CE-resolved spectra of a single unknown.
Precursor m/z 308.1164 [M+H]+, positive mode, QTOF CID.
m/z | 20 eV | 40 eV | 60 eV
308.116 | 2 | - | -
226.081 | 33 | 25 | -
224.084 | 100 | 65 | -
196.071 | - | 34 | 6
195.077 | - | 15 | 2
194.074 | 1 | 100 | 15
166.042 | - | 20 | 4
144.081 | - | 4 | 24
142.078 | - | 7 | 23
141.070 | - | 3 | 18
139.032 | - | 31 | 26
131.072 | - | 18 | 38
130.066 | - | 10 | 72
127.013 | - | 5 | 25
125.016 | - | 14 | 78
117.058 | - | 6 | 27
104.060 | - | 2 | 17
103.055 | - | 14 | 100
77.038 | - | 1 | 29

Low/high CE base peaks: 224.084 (C12H15ClNO+) / 103.055 (C8H7+).
{"fragments": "224.084 C12H15ClNO+; 194.074 C11H13ClN+; 166.042 C9H9ClN+; 144.081 C10H10N+; 142.078 C11H10+; 141.070 C11H9+; 139.032 C8H8Cl+; 131.072 C9H9N+", "formula": "C15H18ClN3O2", "smiles": "Cc1nnc(CN2CC(c3cccc(Cl)c3)OCC2C)o1"}
